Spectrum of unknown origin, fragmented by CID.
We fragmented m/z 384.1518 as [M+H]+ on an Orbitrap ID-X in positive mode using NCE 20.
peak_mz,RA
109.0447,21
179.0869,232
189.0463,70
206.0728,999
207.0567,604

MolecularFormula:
C21H19F2N3O2
Structural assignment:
Fc1ccccc1-n1ccc(C(=O)NC2(c3ccc(F)cc3)CCOCC2)n1
